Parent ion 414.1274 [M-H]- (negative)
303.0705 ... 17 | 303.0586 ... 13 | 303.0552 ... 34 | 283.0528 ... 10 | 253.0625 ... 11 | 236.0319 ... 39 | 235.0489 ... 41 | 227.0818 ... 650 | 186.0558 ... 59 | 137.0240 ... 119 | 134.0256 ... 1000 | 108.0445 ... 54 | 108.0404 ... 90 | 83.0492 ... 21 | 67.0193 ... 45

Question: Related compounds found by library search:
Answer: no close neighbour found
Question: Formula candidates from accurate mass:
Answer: C21H19F2N3O4 (+0.8 ppm), C15H21F4N3O6 (-4.7 ppm), C19H21N5O4S (+7.8 ppm); 169 CHNOPSFCl formulas within 10 ppm
Question: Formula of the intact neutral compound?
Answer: C21H19F2N3O4
Question: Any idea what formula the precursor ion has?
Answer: C21H18F2N3O4-
Question: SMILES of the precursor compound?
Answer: Cc1noc(C)c1CC(=O)Nc1cccc(C(=O)Nc2cccc(OC(F)F)c2)c1
Question: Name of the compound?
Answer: N-[3-(difluoromethoxy)phenyl]-3-[2-(3,5-dimethyl-1,2-oxazol-4-yl)acetamido]benzamide
Question: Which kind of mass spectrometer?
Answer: Bruker timsTOF Pro 2
Question: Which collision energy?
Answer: 60 eV
Question: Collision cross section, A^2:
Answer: 203.7
